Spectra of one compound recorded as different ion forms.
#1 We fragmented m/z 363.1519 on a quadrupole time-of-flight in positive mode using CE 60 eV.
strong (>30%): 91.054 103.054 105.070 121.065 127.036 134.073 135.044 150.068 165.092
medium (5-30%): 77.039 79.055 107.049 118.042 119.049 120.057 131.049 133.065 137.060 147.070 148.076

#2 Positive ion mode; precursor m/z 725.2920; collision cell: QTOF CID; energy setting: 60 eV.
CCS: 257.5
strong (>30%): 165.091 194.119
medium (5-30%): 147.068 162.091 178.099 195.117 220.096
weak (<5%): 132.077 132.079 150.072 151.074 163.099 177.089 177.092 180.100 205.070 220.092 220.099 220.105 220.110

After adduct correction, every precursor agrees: 362.1446 from 363.1519 as [M+H]+, 362.1424 from 725.2920 as [2M+H]+.
Formula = C19H20F2N2O3
Fragments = from the [2M+H]+ precursor, 165.091 C10H13O2+, 162.091 C10H12NO+, 132.079 C9H10N+
Name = N-[(3,5-difluorophenyl)methyl]-6,7-dimethoxy-1,2,3,4-tetrahydroisoquinoline-2-carboxamide
Smiles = COc1cc2c(cc1OC)CN(C(=O)NCc1cc(F)cc(F)c1)CC2
